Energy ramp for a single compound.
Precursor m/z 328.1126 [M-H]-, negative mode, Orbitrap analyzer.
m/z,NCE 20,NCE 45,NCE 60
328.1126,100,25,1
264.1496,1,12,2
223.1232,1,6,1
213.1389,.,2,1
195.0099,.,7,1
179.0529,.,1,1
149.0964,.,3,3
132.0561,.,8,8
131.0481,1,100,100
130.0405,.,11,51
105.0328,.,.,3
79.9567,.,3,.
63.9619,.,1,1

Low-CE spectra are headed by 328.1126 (C17H18N3O2S-); high-CE spectra are headed by 131.0481 (C7H5N3-).
{"fragments": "131.0481 C7H5N3-; 130.0405 C7H4N3-", "formula": "C17H19N3O2S", "smiles": "Cc1cc(C)c(C)c(S(=O)(=O)Nc2ccn3nccc3c2)c1C"}
